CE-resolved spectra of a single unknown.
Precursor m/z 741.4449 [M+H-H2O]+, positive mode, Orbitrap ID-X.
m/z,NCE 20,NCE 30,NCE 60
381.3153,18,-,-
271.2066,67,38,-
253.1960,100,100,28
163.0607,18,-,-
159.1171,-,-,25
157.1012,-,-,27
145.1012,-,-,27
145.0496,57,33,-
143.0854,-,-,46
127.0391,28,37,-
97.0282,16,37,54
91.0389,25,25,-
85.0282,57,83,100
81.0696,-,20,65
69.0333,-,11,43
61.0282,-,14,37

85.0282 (C4H5O2+) becomes the base peak at high energy, while 253.1960 (C19H25+) holds that role at low energy.
Formula: C39H66O14
Smiles: CC(C)CCC1(O)OC2C(O)C3C4CCC5CC(OC6OC(CO)C(O)C(O)C6OC6OC(CO)C(O)C(O)C6O)CCC5(C)C4CCC3(C)C2C1C
Name: Anemarrhenasaponin I
